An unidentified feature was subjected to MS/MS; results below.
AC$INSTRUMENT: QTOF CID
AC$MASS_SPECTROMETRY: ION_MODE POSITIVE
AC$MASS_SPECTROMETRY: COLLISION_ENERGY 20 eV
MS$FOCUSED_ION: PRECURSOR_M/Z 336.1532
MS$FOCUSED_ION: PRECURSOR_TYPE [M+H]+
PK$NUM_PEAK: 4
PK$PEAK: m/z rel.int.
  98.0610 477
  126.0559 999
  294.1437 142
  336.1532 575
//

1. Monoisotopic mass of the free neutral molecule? 335.1457
2. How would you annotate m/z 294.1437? C12H19F3N3O2+
3. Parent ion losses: C2H2O (ketene) to 294.1437
4. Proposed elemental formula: C14H20F3N3O3
5. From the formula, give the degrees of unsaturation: 5
6. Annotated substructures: amide, lactam, piperidine, trifluoromethyl
7. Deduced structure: CC(=O)NC1CCC(C(F)(F)F)N(C(=O)CN2CCCC2=O)C1
